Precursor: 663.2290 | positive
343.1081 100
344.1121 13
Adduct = [2M+Na]+
Formula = C16H20N2O3S
Instrument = Bruker timsTOF Pro 2
Collision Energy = 40 eV
Ccs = 246.3
